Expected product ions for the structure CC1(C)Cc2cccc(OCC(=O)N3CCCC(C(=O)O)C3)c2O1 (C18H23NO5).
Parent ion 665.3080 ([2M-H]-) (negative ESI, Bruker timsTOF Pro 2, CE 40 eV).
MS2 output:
128.0726/27 163.0776/138 332.1515/1000
Ion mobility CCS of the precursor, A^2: 252.1
